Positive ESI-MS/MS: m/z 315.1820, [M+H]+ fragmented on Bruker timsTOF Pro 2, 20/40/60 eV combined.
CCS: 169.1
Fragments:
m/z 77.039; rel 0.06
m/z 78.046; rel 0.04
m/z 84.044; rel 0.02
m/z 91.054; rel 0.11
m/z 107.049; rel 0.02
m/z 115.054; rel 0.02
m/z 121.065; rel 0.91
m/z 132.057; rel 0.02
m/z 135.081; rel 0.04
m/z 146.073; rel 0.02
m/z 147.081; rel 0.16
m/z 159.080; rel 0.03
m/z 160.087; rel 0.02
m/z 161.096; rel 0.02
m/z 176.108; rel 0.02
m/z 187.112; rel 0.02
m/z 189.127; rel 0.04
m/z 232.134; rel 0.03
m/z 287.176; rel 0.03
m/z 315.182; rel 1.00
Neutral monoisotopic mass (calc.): 314.1743. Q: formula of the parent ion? C17H23N4O2+. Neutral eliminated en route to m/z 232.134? C3H5N3. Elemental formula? C17H22N4O2. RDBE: 9. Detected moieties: amide, methoxy, benzene ring, piperidine. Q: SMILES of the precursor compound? COc1ccc(CC2CCCN(C(=O)c3cnnn3C)C2)cc1.
